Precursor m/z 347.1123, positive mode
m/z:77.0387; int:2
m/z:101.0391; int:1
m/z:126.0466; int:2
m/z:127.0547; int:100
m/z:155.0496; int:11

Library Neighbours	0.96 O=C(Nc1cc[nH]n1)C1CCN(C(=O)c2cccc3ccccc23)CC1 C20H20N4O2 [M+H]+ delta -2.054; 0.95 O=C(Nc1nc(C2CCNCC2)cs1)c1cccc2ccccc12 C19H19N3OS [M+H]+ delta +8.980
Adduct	[M+H]+
Formula	C17H13F3N4O
Precursor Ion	C17H14F3N4O+
Fragments	155.0496 C11H7O+; 127.0547 C10H7+
Rdbe	12
Smiles	O=C(c1ccc2ccccc2c1)N1CCn2c(nnc2C(F)(F)F)C1
Instrument	Bruker timsTOF Pro 2
Collision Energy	60 eV
Ccs	178.6
